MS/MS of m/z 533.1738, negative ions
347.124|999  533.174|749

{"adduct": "[M-H]-", "candidate_formulas": "C20H29F2N6O7P (+1.4 ppm), C38H24F2O (+2.9 ppm), C27H24F2N6O4 (-3.1 ppm), C19H29Cl2FN10O3 (+4.8 ppm); 256 CHNOPSFCl formulas within 5 ppm", "formula": "C27H24F2N6O4", "smiles": "COc1cnccc1Nc1nc(-c2nn(Cc3c(F)cc(OCCO)cc3F)c3ccccc23)ncc1OC", "instrument": "Orbitrap ID-X", "collision_energy": "NCE 30%"}
